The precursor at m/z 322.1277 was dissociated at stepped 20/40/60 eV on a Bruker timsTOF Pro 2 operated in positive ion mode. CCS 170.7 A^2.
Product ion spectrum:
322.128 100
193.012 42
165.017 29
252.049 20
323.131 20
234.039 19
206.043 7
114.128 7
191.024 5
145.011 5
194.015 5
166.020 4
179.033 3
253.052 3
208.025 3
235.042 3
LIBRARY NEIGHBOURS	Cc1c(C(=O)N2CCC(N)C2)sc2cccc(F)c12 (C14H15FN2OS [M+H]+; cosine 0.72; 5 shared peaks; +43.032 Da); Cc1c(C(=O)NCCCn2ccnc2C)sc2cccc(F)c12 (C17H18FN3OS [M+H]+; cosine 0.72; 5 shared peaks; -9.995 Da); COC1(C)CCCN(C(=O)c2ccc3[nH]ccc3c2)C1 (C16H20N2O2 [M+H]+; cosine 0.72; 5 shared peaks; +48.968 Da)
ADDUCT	[M+H-CH3OH]+
CANDIDATE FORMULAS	C11H24N5O6P (+0.6 ppm), C18H24FNO3S (+1.5 ppm), C14H23N7S2 (+2.8 ppm), C14H20FN7OS (+9.1 ppm); 55 CHNOPSFCl formulas within 10 ppm
FORMULA	C18H24FNO3S
FRAGMENTS	252.049 C12H11FNO2S+, 234.039 C12H9FNOS+, 206.043 C11H9FNS+, 193.012 C10H6FOS+, 165.017 C9H6FS+
SMILES	CC(C)(C)CN(CCO)C(=O)c1sc2cccc(F)c2c1COC
